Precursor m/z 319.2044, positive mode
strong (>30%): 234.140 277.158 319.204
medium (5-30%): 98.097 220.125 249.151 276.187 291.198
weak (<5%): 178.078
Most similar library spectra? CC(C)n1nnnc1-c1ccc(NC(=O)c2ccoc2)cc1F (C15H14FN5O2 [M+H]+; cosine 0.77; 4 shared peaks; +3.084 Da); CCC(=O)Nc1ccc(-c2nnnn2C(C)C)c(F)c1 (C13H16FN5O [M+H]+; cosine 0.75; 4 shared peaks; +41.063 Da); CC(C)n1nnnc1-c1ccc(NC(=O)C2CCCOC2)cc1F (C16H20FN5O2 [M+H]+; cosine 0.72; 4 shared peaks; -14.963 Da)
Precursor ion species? [M+H]+
Which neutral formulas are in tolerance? C18H26F4 (+0.2 ppm), C16H23FN6 (+0.9 ppm), C15H27F5O (-3.4 ppm), C15H27FN2O4 (+5.1 ppm), C11H26N8OS (+6.6 ppm); 17 CHNOPSFCl formulas within 10 ppm
Which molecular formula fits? C16H23FN6
Substructures: tertiary amine, aniline nitrogen, benzene ring, piperidine, aryl fluoride
Proposed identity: N-{3-fluoro-4-[1-(propan-2-yl)-1H-1,2,3,4-tetrazol-5-yl]phenyl}-1-methylpiperidin-4-amine
Please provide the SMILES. CC(C)n1nnnc1-c1ccc(NC2CCN(C)CC2)cc1F
MS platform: Bruker timsTOF Pro 2
Which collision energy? 20 eV
CCS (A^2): 182.8
